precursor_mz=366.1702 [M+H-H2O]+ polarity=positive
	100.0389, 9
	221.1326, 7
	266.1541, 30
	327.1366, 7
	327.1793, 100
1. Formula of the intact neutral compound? C22H25NO5
2. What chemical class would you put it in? Benzene and substituted derivatives / Biphenyls and derivatives
3. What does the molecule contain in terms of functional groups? carboxylic acid; amide; benzene ring
4. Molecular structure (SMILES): CC(CC(Cc1ccc(-c2ccccc2)cc1)NC(=O)CCC(=O)O)C(=O)O
5. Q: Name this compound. Sacubitrilat
6. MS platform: Orbitrap ID-X
7. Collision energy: NCE 15
